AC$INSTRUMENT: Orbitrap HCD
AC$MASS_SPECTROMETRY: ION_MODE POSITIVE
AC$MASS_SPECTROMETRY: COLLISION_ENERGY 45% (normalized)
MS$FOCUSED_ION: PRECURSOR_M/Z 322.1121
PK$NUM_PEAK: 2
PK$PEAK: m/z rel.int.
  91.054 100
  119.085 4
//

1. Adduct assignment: [M+H]+
2. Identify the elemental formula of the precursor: C17H16N5S+
3. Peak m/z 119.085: C9H11+
4. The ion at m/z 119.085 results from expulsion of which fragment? C8H5N5S
5. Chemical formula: C17H15N5S
6. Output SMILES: n12nc(C(CC)c3ccccc3)sc1nnc2-c1ccccn1
